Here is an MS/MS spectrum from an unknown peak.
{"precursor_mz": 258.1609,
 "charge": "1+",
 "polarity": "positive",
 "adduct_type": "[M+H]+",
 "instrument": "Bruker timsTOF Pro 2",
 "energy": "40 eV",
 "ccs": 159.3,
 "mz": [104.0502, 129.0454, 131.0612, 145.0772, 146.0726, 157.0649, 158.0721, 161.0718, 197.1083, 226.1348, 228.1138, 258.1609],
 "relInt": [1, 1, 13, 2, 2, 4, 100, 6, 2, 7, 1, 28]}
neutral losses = CH4O (methanol) to 226.1348
formula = C15H19N3O
smiles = COC1(C)CCN(c2ncnc3ccccc23)CC1
